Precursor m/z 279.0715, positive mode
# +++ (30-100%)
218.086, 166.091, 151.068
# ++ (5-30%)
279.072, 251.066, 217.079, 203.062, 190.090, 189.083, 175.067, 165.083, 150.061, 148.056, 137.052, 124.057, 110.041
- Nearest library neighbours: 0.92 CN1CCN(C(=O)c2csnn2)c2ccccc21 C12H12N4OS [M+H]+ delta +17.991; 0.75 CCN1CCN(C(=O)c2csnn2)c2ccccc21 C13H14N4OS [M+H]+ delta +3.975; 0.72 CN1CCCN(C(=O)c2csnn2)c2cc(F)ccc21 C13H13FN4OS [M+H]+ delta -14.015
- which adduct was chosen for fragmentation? [M+H]+
- Possible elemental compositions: C11H18O4S2 (-1.5 ppm), C12H11FN4OS (+1.7 ppm), C7H6F4N8 (-3.4 ppm), C16H16Cl2 (+4.7 ppm), C6H16ClFN4O3S (+9.6 ppm); 43 CHNOPSFCl formulas within 10 ppm
- State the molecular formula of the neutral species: C12H11FN4OS
- Proposed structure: CN1CCN(C(=O)c2csnn2)c2ccc(F)cc21
- Which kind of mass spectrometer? Bruker timsTOF Pro 2
- Collision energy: 20/40/60 eV combined
- CCS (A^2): 156.1
